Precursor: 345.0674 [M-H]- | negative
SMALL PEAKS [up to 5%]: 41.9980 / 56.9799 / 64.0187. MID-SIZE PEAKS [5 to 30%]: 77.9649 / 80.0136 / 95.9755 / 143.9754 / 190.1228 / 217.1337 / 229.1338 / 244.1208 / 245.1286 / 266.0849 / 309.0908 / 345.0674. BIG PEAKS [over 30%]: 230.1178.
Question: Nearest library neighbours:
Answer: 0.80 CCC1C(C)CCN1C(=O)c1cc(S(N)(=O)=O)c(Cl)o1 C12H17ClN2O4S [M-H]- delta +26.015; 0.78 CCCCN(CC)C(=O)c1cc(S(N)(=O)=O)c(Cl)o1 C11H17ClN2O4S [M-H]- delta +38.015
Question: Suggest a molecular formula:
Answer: C14H19ClN2O4S
Question: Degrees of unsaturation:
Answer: 6
Question: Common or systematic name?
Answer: N-(1-{bicyclo[2.2.1]heptan-2-yl}ethyl)-5-chloro-4-sulfamoylfuran-2-carboxamide
Question: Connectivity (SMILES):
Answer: CC(NC(=O)c1cc(S(N)(=O)=O)c(Cl)o1)C1CC2CCC1C2
Question: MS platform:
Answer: Orbitrap ID-X
Question: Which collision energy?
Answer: NCE 30
